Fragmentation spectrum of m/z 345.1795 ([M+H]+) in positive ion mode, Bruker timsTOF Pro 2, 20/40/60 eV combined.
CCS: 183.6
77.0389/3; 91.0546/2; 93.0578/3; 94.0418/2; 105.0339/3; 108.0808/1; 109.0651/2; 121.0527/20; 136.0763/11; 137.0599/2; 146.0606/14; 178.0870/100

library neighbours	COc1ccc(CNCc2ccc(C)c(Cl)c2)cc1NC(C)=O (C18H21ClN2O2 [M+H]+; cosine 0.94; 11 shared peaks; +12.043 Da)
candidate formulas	C9H26Cl2N10 (+1.0 ppm), C12H29N2O7P (+2.9 ppm), C17H23F3N2O2 (+3.1 ppm), C11H25FN4O7 (+4.3 ppm); 49 CHNOPSFCl formulas within 10 ppm
formula	C17H23F3N2O2
fragments	178.0870 C10H12NO2+, 146.0606 C9H8NO+, 121.0527 C7H7NO+
diagnostic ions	91.0546 = benzyl/tropylium; 77.0389 = phenyl
groups	amide; methoxy; secondary amine; benzene ring; trifluoromethyl
smiles	COc1ccc(CNC2CCC(C(F)(F)F)CC2)cc1NC(C)=O
